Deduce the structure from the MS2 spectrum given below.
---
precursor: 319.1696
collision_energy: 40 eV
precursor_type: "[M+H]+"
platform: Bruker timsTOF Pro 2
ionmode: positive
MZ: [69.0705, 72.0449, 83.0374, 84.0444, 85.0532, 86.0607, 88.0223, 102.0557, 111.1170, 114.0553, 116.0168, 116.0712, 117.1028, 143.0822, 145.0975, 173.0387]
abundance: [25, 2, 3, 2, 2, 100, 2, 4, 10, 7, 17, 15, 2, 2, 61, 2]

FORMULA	C14H26N2O4S
GROUPS	amide; sulfonamide; morpholine
SMILES	CNC(=O)C1CN(S(=O)(=O)C2CC(C)CC(C)C2)CCO1
